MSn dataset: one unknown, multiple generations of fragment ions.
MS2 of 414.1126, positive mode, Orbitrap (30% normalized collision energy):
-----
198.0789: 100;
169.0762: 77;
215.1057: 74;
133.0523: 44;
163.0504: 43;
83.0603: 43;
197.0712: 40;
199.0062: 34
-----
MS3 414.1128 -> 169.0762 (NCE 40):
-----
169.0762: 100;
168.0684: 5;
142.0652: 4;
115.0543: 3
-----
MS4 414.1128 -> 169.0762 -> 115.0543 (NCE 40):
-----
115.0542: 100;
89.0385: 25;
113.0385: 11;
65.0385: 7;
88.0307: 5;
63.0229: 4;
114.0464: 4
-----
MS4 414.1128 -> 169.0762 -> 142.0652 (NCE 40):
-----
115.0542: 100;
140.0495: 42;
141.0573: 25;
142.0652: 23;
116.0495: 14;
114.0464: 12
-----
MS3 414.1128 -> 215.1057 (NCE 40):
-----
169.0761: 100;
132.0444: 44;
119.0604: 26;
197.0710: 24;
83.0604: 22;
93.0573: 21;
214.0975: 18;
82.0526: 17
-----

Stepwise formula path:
C20H20N3O5S+ -(C9H11NO5S)-> C11H9N2+ -(C2H2N2)-> C9H7+
C20H20N3O5S+ -(C9H11NO5S)-> C11H9N2+ -(CHN)-> C10H8N+
{"adduct": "[M+H]+", "formula": "C20H19N3O5S", "smiles": "COC(=O)c1ccc(S(=O)(=O)Nc2ccccc2Cc2nc(C3CC3)no2)cc1"}
